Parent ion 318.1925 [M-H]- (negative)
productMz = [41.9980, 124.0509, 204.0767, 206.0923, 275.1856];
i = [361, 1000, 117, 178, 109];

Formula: C16H25N5O2
Precursor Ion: C16H24N5O2-
Diagnostic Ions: 41.9980 = cyanate
Rdbe: 7
Smiles: Cc1cc(=O)nc(N2CCC(C(N)=O)(N3CCCCC3)CC2)[nH]1
Instrument: Orbitrap ID-X
Collision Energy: 45% (normalized)
